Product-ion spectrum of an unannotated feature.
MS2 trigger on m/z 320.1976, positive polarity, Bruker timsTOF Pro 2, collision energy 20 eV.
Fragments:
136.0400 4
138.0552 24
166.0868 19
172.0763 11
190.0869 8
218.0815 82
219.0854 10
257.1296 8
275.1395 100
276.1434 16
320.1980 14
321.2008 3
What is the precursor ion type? [M+H]+. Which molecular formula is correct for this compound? C17H25N3O3. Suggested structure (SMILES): CN(C)C(CNC(=O)C1(C(=O)NC2CC2)CCC1)c1ccco1. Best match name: N1-cyclopropyl-N'1-[2-(dimethylamino)-2-(furan-2-yl)ethyl]cyclobutane-1,1-dicarboxamide.
